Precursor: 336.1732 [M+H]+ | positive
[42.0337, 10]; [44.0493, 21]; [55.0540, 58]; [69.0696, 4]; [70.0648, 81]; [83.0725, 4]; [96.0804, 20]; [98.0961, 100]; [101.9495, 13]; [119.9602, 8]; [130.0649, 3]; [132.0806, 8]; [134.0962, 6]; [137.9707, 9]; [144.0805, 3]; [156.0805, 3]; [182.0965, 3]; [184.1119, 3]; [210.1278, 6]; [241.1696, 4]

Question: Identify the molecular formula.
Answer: C17H25N3O2S
Question: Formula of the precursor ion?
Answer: C17H26N3O2S+
Question: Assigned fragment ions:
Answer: 98.0961 C6H12N+; 70.0648 C4H8N+; 55.0540 C4H7+
Question: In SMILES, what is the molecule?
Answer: CNS(=O)(=O)CCc1ccc2[nH]cc(C3CCN(C)CC3)c2c1
Question: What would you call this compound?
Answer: naratriptan
Question: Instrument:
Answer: Orbitrap ID-X
Question: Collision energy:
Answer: 60% (normalized)
